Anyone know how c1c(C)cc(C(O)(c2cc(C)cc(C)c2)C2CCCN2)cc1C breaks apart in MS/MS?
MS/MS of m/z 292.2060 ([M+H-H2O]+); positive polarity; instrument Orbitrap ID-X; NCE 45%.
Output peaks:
119.0856; 14%
129.0699; 3%
143.0857; 13%
144.0810; 5%
145.0887; 7%
157.1013; 9%
158.0965; 100%
170.0968; 4%
171.1045; 76%
180.0810; 3%
186.1279; 76%
208.1249; 5%
220.1250; 3%
223.1485; 12%
235.1481; 7%
249.1519; 5%
262.1591; 4%
264.1747; 12%
292.2062; 51%
